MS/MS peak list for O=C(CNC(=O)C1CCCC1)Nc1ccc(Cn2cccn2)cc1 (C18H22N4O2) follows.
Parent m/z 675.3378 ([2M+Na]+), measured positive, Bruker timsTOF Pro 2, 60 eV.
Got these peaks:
[176.068,5] C8H11NNaO2+|[281.126,19] C15H18N2NaO2+|[349.164,100] C18H22N4NaO2+
